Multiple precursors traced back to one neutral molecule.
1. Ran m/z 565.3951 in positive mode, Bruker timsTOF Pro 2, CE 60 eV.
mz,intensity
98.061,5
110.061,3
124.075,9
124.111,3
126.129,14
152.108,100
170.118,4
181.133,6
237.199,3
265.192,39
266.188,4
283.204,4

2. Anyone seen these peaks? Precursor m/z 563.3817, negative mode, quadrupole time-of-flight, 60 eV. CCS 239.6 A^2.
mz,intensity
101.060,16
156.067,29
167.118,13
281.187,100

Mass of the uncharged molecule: 282.1939 from 565.3951 as [2M+H]+; 282.1945 from 563.3817 as [2M-H]-.
formula	C15H26N2O3
fragments	from the [2M-H]- precursor, 281.187 C15H25N2O3-; 167.118 C9H15N2O-; 156.067 C7H10NO3-; 101.060 C5H9O2-
smiles	CC(C)C(CNC(=O)N1CCC(C2CC2)CC1)C(=O)O
